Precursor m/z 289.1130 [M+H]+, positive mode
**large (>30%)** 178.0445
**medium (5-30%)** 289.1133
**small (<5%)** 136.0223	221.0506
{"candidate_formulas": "C9H20O10 (+0.3 ppm), C14H22ClO2P (+3.9 ppm), C14H16N4OS (+4.3 ppm), C6H12F4N8O (-4.5 ppm); 36 CHNOPSFCl formulas within 10 ppm", "formula": "C14H16N4OS", "groups": "urea; benzene ring", "smiles": "CC(NC(=O)Nc1nc(-c2ccccc2)ns1)C1CC1", "instrument": "Bruker timsTOF Pro 2", "collision_energy": "20 eV", "ccs": "170.5"}
